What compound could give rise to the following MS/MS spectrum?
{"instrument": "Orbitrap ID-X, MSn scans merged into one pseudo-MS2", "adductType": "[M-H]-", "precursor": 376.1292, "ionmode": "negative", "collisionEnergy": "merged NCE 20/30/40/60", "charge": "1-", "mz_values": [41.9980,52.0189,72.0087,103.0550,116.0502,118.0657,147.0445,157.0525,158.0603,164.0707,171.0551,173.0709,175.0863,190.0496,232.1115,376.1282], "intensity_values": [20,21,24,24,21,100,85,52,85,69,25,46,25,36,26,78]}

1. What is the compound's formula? C21H19N3O4
2. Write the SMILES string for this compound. c1(-c2ccccc2)ccc(=O)n(CC(=O)NC(Cc2ccccc2)C(=O)O)n1
